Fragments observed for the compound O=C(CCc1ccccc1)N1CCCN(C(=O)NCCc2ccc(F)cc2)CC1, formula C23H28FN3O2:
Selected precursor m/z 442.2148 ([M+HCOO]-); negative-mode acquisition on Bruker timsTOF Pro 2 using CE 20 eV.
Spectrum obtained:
148.0769 3 C9H10NO-
231.1499 82 C14H19N2O-
396.2101 100 C23H27FN3O2-
442.2133 8
Ion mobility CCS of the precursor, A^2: 206.8
